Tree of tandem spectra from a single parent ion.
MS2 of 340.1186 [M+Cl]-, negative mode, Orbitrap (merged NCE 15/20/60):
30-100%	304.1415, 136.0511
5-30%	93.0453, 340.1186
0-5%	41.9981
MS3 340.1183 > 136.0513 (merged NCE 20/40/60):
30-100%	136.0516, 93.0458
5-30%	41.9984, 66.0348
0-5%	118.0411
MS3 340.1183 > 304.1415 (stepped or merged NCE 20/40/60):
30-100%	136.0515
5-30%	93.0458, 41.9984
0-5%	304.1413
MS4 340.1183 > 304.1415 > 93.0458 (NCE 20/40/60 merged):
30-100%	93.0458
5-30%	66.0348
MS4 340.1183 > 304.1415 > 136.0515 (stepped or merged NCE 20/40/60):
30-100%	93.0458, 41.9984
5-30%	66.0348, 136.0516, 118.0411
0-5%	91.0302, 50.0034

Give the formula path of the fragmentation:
C14H19ClN5O3- -(C8H13ClN2O2)-> C6H6N3O-
C14H19ClN5O3- -(ClH)-> C14H18N5O3- -(C9H13N3O3)-> C5H5N2-
C14H19ClN5O3- -(ClH)-> C14H18N5O3- -(C8H12N2O2)-> C6H6N3O-
1. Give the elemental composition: C14H19N5O3
2. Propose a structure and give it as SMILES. CCC(=O)N1CCC(NC(=O)Nc2ccc(C(N)=O)nc2)C1
